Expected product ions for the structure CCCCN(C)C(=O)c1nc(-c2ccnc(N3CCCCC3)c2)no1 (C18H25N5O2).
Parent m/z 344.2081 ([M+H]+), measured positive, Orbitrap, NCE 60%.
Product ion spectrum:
strong (>30%): 188.1186 132.0559 [C7H6N3+]
medium (5-30%): 186.1032 69.0699 [C5H9+]
weak (<5%): 204.1139 158.0716 120.0558 [C6H6N3+]
